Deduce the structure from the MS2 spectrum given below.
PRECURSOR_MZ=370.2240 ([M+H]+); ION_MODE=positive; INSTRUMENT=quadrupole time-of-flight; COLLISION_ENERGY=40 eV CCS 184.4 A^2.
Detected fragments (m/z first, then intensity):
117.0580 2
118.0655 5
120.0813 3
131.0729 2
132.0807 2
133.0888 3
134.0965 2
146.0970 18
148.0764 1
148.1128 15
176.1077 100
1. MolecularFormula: C20H27N5O2
2. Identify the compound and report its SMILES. NC(=O)c1cnn2c1CC(CNCc1ccccc1N1CCOCC1)CC2
